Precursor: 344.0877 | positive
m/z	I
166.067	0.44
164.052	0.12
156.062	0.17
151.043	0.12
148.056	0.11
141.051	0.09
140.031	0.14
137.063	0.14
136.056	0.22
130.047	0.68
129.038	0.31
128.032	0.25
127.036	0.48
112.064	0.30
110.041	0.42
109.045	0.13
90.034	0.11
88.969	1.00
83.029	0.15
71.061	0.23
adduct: [M+H]+
candidate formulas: C14H15F2N3O3S (+0.6 ppm), C12H20F2NO4PS (-4.2 ppm), C9H15F6N3O2S (+4.4 ppm); 90 CHNOPSFCl formulas within 10 ppm
formula: C14H15F2N3O3S
precursor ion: C14H16F2N3O3S+
fragments: 166.067 C9H9FNO+; 130.047 C6H6F2N+; 112.064 C5H8N2O+
smiles: N(C(=O)C(C)S(=O)Cc1nc(CC)no1)c1c(F)cccc1F
name: N-(2,6-difluorophenyl)-2-[(3-ethyl-1,2,4-oxadiazol-5-yl)methanesulfinyl]propanamide
instrument: Bruker timsTOF Pro 2
collision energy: 60 eV
ccs: 167.5
